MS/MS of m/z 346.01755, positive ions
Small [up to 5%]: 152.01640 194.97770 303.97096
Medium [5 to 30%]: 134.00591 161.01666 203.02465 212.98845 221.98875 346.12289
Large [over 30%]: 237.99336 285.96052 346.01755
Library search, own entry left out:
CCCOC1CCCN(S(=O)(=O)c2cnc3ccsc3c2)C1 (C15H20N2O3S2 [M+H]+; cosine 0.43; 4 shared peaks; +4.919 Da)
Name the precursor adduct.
[M+H]+
Elemental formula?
C13H13Cl2N3O2S
Neutral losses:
C3H6 (propene) to 303.97096
Identify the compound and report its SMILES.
CC(C)S(=O)(=O)c1ccccc1Nc1nc(Cl)ncc1Cl
Instrument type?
Orbitrap ID-X
Collision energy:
stepped or merged NCE 20/45/60
